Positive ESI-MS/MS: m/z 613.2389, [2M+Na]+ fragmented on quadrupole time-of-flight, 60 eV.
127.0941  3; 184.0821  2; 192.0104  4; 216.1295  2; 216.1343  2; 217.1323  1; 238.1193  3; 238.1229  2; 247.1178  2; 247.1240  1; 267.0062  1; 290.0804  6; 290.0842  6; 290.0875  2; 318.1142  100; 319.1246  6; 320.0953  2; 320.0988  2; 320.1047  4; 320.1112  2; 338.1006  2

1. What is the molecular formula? C15H21NO3S
2. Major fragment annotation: 318.1142 C15H21NNaO3S+, 238.1193 C14H17NNaO+
3. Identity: N-(3-methanesulfonylpropyl)-1-phenylcyclobutane-1-carboxamide
4. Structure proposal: CS(=O)(=O)CCCNC(=O)C1(c2ccccc2)CCC1
